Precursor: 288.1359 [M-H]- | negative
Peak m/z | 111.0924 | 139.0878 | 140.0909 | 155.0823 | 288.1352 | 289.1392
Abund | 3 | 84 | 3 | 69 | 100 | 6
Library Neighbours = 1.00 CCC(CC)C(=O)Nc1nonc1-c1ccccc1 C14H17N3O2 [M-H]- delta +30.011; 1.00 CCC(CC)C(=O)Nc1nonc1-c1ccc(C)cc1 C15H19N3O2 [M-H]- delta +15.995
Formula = C15H19N3O3
Groups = amide, methoxy, benzene ring
Smiles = c1(-c2nonc2NC(=O)C(CC)CC)ccc(OC)cc1
Instrument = Bruker timsTOF Pro 2
Collision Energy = 20 eV
Ccs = 170.1
